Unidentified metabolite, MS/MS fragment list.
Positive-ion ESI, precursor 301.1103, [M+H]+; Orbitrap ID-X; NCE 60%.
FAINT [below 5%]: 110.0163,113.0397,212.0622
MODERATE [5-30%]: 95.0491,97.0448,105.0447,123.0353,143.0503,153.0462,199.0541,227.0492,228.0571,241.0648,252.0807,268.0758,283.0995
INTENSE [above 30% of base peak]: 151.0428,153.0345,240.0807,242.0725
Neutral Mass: 300.1023
Precursor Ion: C15H14FN4O2+
Fragments: 268.0758 C14H9FN4O+; 252.0807 C14H9FN4+; 153.0345 C8H6FO2+; 151.0428 C8H6FNO+; 97.0448 C6H6F+
Formula: C15H13FN4O2
Rdbe: 11
Groups: amide, methoxy, benzene ring, pyridine, aryl fluoride
Name: 3-FLUORO-4-METHOXY-N-{3-METHYL-[1,2,4]TRIAZOLO[4,3-A]PYRIDIN-8-YL}BENZAMIDE
Smiles: COc1ccc(C(=O)Nc2cccn3c(C)nnc23)cc1F
